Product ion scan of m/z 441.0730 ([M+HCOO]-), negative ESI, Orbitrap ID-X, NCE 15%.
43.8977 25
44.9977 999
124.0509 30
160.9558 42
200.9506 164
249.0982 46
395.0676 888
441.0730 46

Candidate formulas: C19H8F4N6 (+0.4 ppm), C17H18Cl2N4O3 (-2.0 ppm), C13H18FN2O9P (+3.5 ppm); 114 CHNOPSFCl formulas within 5 ppm. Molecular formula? C17H18Cl2N4O3. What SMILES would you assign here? CC(=O)Nc1cnn(C2CCN(C(=O)COc3ccc(Cl)cc3Cl)C2)c1. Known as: N-(1-{1-[2-(2,4-dichlorophenoxy)acetyl]pyrrolidin-3-yl}-1H-pyrazol-4-yl)acetamide.
